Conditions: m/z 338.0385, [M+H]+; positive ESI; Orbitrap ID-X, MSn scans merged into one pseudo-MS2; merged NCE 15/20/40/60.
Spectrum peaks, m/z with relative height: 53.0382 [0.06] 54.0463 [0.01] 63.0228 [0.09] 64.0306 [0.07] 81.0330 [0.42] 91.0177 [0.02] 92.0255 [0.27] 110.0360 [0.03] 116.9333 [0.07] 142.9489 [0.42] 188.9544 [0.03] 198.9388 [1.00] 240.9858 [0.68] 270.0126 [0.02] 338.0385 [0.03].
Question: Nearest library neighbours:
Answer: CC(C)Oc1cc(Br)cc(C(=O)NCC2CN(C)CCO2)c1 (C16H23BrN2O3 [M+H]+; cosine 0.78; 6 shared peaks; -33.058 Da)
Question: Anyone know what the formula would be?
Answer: C15H16BrNO3
Question: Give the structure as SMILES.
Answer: CC(C)Oc1ccc(C(=O)NCc2ccco2)cc1Br
